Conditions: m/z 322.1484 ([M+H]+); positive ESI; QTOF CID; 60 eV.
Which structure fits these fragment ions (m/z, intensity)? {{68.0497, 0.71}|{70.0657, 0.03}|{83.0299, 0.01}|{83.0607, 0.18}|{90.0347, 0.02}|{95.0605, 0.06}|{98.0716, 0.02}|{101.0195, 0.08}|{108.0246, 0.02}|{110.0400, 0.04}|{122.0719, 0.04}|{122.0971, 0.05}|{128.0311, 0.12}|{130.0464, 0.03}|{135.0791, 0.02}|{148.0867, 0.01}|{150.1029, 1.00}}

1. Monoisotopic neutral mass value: 321.1401
2. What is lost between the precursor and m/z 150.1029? C7H6F2N2O
3. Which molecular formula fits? C15H17F2N5O
4. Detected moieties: urea, benzene ring, aryl fluoride
5. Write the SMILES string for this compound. CCc1nc2n(n1)CCCC2NC(=O)Nc1cccc(F)c1F
